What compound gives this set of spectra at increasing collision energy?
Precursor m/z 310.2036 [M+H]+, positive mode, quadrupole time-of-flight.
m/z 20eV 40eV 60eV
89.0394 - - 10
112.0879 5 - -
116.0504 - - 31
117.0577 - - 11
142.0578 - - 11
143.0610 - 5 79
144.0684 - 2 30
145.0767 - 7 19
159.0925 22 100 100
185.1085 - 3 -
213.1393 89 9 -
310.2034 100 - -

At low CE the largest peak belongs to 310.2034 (C18H24N5+); by high CE, 159.0925 (C10H11N2+) is largest.
Q: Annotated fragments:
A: 213.1393 C14H17N2+; 159.0925 C10H11N2+; 145.0767 C9H9N2+; 144.0684 C9H8N2+; 143.0610 C9H7N2+; 117.0577 C8H7N+; 116.0504 C8H6N+
Q: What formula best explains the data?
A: C18H23N5
Q: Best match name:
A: 4-{3-[(3,5-dimethyl-1H-1,2,4-triazol-1-yl)methyl]piperidin-1-yl}-3-methylbenzonitrile
Q: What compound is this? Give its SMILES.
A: Cc1nc(C)nn1CC1CCCN(c2ccc(C#N)cc2C)C1
